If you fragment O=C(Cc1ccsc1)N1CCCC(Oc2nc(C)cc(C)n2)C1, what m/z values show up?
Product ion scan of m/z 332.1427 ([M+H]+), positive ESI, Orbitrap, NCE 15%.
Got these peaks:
84.0805/7 C5H10N+
125.0706/5 C6H9N2O+
208.0789/100 C11H14NOS+
332.1425/7 C17H22N3O2S+
